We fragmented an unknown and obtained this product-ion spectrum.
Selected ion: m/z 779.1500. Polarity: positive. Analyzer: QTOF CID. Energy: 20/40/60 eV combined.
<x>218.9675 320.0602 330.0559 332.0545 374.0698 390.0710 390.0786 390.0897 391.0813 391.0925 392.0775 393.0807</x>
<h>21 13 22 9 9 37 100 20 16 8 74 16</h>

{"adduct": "[2M+H]+", "formula": "C16H20ClNO6S", "smiles": "CS(=O)(=O)c1ccc(Cl)c(C(=O)N(CCC(=O)O)CC2CCCO2)c1"}
